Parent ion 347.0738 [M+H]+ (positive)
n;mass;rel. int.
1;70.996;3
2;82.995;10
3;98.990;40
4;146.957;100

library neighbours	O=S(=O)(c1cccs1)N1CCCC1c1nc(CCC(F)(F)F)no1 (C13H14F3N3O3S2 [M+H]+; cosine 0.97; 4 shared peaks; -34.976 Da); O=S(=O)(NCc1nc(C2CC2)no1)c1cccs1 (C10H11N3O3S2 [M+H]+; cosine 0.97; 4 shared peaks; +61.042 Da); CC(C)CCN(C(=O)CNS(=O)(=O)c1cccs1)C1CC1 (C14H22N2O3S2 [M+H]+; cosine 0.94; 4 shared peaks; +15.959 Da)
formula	C13H18N2O5S2
fragments	146.957 C4H3O2S2+; 82.995 C4H3S+
rdbe	6
smiles	C1CCCC1(NC(=O)CN(C)S(=O)(=O)c1cccs1)C(=O)O
instrument	Bruker timsTOF Pro 2
collision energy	60 eV
ccs	172.5
